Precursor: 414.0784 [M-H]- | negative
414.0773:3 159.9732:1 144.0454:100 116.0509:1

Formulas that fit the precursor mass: C21H19Cl2N3O2 (+0.6 ppm), C19H24Cl2NO3P (-3.4 ppm), C15H19ClF4N3O2P (+4.1 ppm); 224 CHNOPSFCl formulas within 10 ppm. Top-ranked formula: C21H19Cl2N3O2. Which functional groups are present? amide; aniline nitrogen; benzene ring; pyridine; piperidine; aryl chloride. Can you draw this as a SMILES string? O=C(NC1CCCN(c2ccc(Cl)cc2Cl)C1)c1cc2ccccc2c(=O)[nH]1. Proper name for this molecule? N-[1-(2,4-dichlorophenyl)piperidin-3-yl]-1-oxo-1,2-dihydroisoquinoline-3-carboxamide. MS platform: Bruker timsTOF Pro 2. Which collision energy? 40 eV. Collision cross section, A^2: 224.5.
